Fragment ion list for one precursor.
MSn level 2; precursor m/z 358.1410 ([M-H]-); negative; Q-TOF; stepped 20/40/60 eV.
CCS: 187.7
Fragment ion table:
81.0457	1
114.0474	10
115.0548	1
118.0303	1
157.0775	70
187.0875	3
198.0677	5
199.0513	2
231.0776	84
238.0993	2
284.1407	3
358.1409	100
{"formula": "C18H21N3O5", "smiles": "COc1ccccc1-c1nn(C)cc1C(=O)N1CCOC(CC(=O)O)C1", "name": "2-{4-[3-(2-methoxyphenyl)-1-methyl-1H-pyrazole-4-carbonyl]morpholin-2-yl}acetic acid"}
